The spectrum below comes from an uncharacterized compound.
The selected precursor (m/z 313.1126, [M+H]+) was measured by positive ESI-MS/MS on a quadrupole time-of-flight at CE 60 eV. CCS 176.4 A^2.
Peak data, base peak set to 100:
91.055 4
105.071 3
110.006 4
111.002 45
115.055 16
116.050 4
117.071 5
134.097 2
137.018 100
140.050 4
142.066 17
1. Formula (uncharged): C16H16N4OS
2. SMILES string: O=C(NCc1cn2ccsc2n1)N1CCc2ccccc2C1
